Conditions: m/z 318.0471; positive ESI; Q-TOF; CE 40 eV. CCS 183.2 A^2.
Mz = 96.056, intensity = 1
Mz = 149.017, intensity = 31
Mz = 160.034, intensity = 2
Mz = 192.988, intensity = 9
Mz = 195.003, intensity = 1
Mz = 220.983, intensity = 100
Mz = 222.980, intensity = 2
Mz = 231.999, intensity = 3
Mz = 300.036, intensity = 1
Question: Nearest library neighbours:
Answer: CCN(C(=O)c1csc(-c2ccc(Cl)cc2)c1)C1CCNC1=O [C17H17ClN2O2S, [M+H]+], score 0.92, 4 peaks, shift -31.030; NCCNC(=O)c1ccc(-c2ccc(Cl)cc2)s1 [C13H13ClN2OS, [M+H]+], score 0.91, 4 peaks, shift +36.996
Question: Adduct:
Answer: [M+H]+
Question: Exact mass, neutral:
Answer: 317.0390
Question: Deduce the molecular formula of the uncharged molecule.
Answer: C15H12ClN3OS
Question: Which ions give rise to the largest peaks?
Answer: 220.983 C11H6ClOS+; 192.988 C10H6ClS+
Question: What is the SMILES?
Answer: Cn1cc(NC(=O)c2ccc(-c3ccc(Cl)cc3)s2)cn1
